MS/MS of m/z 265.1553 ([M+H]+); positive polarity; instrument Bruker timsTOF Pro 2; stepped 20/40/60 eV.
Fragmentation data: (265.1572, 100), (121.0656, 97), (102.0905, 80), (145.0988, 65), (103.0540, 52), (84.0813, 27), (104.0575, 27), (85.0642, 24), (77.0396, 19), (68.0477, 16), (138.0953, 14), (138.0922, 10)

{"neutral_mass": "264.1474", "precursor_ion": "C14H21N2O3+", "formula": "C14H20N2O3", "rdbe": "6", "smiles": "CC1OCCC1NC(=O)NC(CO)c1ccccc1"}
